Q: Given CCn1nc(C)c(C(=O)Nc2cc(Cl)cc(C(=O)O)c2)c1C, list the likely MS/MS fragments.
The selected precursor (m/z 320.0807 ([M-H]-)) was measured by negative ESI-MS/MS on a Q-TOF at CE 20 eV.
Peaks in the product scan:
**DOMINANT** 320.081 / 276.091 / 240.113 / 169.033
**MINOR** 248.058
CCS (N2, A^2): 176.8
